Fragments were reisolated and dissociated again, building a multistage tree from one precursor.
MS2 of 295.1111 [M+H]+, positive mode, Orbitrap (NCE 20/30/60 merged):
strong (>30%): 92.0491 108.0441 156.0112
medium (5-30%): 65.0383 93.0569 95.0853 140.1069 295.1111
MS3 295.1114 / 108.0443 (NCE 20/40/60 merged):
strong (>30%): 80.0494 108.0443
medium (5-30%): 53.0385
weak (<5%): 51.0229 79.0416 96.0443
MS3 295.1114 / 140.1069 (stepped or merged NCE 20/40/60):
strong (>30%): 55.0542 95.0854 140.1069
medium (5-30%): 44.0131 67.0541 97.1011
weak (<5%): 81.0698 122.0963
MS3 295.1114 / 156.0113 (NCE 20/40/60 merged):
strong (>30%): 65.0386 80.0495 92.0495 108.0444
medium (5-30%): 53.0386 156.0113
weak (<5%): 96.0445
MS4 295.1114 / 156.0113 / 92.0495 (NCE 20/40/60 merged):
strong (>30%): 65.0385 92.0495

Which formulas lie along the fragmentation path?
C14H19N2O3S+, minus C8H13NO2S gives C6H6NO+
C14H19N2O3S+, minus C6H5NO2S gives C8H14NO+
C14H19N2O3S+, minus C8H13NO gives C6H6NO2S+, minus O2S gives C6H6N+
- Anyone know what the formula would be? C14H18N2O3S
- Give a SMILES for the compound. O=C(NS(=O)(=O)Cc1cccnc1)C1CCC2CC2C1
